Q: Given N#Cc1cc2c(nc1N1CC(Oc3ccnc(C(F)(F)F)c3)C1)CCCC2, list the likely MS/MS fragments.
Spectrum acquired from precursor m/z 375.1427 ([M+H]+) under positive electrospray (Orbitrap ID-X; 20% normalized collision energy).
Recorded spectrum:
ProductMz | INTENSITY | Annotation
186.103 | 76 | C11H12N3+
202.047 | 47 | C9H7F3NO+
212.118 | 382 | C13H14N3+
375.143 | 1000 | C19H18F3N4O+
